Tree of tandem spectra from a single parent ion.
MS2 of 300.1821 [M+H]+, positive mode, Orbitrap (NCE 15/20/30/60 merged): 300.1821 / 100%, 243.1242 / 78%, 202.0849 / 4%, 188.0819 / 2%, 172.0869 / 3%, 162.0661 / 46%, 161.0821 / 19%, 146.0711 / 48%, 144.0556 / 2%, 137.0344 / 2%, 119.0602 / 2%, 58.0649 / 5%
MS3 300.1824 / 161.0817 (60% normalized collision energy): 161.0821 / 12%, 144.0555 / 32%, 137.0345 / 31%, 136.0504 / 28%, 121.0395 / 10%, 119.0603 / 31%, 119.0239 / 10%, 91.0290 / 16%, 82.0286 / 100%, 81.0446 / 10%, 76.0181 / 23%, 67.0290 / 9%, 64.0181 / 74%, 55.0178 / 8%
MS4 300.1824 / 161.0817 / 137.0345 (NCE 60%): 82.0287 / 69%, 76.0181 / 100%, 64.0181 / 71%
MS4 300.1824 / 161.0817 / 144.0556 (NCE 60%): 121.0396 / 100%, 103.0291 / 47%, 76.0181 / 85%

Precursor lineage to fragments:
C16H22N5O+, minus C8H13NO gives C8H9N4+, minus H3N gives C8H6N3+
What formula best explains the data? C16H21N5O
What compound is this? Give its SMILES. CN1CCN(c2ccc(-c3noc(CC4CC4)n3)cn2)CC1
